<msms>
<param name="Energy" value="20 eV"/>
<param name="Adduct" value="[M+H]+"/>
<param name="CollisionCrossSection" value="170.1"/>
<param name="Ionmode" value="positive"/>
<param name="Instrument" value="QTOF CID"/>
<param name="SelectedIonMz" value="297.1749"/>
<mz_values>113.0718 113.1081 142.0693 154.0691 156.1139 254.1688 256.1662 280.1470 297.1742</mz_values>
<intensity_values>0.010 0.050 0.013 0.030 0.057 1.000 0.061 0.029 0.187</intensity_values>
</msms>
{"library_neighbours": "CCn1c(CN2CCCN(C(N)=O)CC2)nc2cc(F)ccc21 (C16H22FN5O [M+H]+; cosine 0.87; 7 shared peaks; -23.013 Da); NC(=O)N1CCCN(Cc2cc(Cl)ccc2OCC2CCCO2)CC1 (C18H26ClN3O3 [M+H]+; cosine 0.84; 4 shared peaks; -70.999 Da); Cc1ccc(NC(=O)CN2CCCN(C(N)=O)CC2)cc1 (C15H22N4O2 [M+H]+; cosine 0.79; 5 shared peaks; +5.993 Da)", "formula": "C14H24N4OS", "fragments": "254.1688 C13H24N3S+; 156.1139 C7H14N3O+; 154.0691 C8H12NS+; 113.1081 C6H13N2+", "smiles": "CC(C)(C)c1cnc(CN2CCCN(C(N)=O)CC2)s1", "name": "4-[(5-tert-butyl-1,3-thiazol-2-yl)methyl]-1,4-diazepane-1-carboxamide"}
